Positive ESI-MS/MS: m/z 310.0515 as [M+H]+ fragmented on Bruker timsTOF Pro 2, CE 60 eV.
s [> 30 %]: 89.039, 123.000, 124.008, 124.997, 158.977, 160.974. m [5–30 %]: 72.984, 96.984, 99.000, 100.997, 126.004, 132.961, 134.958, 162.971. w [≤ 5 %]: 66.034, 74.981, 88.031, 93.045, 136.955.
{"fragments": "158.977 C7H5Cl2+; 123.000 C7H4Cl+; 89.039 C7H5+", "formula": "C14H13Cl2N3O", "groups": "amide; benzene ring; aryl chloride", "smiles": "Cc1cnc(C(=O)N(C)Cc2cccc(Cl)c2Cl)cn1"}
